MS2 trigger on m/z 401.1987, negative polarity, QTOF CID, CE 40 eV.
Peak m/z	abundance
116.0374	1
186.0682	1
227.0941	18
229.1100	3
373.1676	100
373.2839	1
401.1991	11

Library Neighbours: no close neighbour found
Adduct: [M-H]-
Formula: C24H26N4O2
Precursor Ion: C24H25N4O2-
Neutral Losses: C2H4 (ethylene) to 373.1676
Smiles: Cc1ccccc1C1(C(=O)N2CCN(C(=O)c3ccc4[nH]cnc4c3)CC2)CCC1
Name: 5-{4-[1-(2-methylphenyl)cyclobutanecarbonyl]piperazine-1-carbonyl}-1H-1,3-benzodiazole
